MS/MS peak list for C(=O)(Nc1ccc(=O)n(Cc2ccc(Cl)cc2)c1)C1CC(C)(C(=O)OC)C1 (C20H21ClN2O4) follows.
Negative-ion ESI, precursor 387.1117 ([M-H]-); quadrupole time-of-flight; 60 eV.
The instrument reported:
[107.0257,10%] C5H3N2O-
[135.0203,100%] C6H3N2O2-
[162.0430,5%] C8H6N2O2-
CCS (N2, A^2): 204.0
